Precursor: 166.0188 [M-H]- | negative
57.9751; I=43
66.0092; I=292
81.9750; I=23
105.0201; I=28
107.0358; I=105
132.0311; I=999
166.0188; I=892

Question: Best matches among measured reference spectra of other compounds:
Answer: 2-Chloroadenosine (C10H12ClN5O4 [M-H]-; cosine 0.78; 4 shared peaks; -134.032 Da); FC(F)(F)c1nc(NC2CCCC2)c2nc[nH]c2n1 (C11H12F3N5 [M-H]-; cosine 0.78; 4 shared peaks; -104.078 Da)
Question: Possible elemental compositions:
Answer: C4H7ClFN3O (-0.5 ppm), C5H5N5S (-2.9 ppm), C6H11Cl2N (-4.7 ppm)
Question: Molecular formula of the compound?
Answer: C5H5N5S
Question: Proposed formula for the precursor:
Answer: C5H4N5S-
Question: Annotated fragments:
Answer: 132.0311 C5H2N5-
Question: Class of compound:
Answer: Purines and purine derivatives
Question: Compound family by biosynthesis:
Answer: Alkaloids > Pseudoalkaloids
Question: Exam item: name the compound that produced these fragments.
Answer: 6-Thioguanine
Question: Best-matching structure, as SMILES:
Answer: Nc1nc(S)c2[nH]cnc2n1
Question: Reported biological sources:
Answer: Paris polyphylla
Question: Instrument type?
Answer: Orbitrap ID-X
Question: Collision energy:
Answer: stepped or merged NCE 20/30/60
